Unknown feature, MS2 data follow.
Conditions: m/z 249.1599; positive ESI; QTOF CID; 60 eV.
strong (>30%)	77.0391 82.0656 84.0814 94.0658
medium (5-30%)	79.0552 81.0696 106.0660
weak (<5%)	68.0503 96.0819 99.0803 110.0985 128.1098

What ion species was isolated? [M+H]+. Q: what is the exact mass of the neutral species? 248.1525. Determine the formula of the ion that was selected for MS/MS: C14H21N2O2+. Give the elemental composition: C14H20N2O2. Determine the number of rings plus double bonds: 6. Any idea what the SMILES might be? CC(NCC(=O)Nc1ccccc1)C1CCCO1.
